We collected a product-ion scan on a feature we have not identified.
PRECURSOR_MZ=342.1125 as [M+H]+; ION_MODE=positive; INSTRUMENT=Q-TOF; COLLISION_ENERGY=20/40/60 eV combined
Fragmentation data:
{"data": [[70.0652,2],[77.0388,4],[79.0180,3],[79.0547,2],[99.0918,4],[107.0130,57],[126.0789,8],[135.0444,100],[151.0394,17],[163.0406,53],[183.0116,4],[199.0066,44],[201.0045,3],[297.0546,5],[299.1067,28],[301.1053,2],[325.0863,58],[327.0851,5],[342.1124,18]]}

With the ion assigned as [M+H]+, the free molecule has mass 342.1125 - 1.0073 = 341.1052.
Elemental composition C14H19N3O5S (+2.0 ppm, RDBE 7), picked from 76 formulas within 10 ppm.
Main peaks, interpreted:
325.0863 C14H17N2O5S+, loss of ammonia (H3N)
299.1067 C13H19N2O4S+, loss of isocyanic acid (CHNO)
199.0066 C8H7O4S+, loss of C6H13N3O
135.0444 C8H7O2+, loss of C6H13N3O3S
107.0130 C6H3O2+, loss of C8H17N3O3S
Verdict: 4-(2,3-dihydro-1,4-benzodioxine-6-sulfonyl)-1,4-diazepane-1-carboxamide, formula C14H19N3O5S, SMILES NC(=O)N1CCCN(S(=O)(=O)c2ccc3c(c2)OCCO3)CC1.
